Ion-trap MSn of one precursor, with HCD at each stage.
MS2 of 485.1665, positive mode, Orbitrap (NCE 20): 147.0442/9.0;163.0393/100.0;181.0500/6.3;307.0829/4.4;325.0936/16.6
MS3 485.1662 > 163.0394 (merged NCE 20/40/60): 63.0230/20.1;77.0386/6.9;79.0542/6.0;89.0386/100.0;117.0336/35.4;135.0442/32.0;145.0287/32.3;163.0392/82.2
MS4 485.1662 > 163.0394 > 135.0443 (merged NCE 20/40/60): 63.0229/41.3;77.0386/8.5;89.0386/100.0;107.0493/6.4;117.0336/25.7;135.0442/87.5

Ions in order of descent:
C22H29O12+ -(C13H22O9)-> C9H7O3+ -(CO)-> C8H7O2+
adduct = [M+H]+
formula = C22H28O12
smiles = CC(COC1OC(COC(=O)C=Cc2ccc(O)c(O)c2)C(O)C(O)C1O)C1(O)COC(=O)C1
